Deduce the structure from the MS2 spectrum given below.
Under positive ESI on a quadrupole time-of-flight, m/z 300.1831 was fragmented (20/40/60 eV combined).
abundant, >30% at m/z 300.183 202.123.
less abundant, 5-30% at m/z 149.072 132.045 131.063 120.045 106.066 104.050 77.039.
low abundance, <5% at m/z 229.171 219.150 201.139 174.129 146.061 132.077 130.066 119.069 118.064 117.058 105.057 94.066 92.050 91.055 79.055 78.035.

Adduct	[M+H]+
Formula	C16H21N5O
Smiles	O=C(NCc1c[nH]nn1)c1ccc(N2CCCCCC2)cc1
